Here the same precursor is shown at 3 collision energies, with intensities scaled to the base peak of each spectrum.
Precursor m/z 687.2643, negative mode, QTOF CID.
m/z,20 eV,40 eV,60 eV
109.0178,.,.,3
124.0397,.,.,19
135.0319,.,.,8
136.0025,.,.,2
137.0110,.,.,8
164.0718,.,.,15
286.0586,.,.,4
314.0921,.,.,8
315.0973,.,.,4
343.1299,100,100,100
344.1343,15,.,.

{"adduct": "[2M-H]-", "fragments": "343.1299 C18H19N2O5-, 164.0718 C9H10NO2-, 124.0397 C6H6NO2-", "formula": "C18H20N2O5", "name": "N-(6-ethoxy-3,4-dihydro-2H-1-benzopyran-4-yl)-4-methoxy-6-oxo-1,6-dihydropyridine-3-carboxamide", "smiles": "CCOc1ccc2c(c1)C(NC(=O)c1c[nH]c(=O)cc1OC)CCO2"}
